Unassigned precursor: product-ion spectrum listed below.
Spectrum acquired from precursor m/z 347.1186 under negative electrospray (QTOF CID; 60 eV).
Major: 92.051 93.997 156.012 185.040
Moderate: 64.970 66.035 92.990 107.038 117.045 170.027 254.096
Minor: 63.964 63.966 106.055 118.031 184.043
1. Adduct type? [M-H]-
2. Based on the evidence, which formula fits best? C16H20N4O3S
3. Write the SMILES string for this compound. CNS(=O)(=O)c1ccccc1N1CCN(C(=O)c2ccc[nH]2)CC1
4. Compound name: N-methyl-2-[4-(1H-pyrrole-2-carbonyl)piperazin-1-yl]benzene-1-sulfonamide
